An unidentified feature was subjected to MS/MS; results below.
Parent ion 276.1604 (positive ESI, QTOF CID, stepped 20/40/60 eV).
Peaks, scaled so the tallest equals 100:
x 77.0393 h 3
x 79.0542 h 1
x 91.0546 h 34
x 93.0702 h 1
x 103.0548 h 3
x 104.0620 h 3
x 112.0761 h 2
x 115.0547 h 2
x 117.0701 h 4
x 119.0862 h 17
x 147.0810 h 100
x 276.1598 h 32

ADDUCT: [M+H]+
FORMULA: C16H21NO3
SMILES: CC(C)c1cccc(C(=O)N2CCC(C(=O)O)CC2)c1
